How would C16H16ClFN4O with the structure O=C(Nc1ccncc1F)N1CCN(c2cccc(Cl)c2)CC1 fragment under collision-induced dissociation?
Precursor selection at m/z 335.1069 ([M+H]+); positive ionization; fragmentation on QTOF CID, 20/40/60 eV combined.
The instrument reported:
productMz = [66.0335, 70.0295, 91.0289, 96.0257, 111.0003, 118.0660, 139.0312, 154.0376, 154.0442, 197.0846, 210.0663, 223.0541, 223.0615, 223.0652]
abundance = [3, 6, 8, 4, 3, 7, 100, 4, 12, 44, 3, 3, 5, 4]
ann = ["C4H4N+", "C3H4NO+", "C5H3N2+", "C5H3FN+", "", "", "C8H8Cl+", "", "", "", "", "", "", ""]
CCS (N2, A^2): 183.2
